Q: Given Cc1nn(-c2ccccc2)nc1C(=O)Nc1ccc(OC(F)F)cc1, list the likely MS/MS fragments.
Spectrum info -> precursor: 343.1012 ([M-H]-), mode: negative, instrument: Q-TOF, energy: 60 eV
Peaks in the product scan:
77.0396	7	C6H5-
77.0417	6
91.0434	23
102.0343	41	C7H4N-
117.0465	100
131.0608	22
134.0239	7	C7H4NO2-
158.0695	3
Collision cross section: 184.5
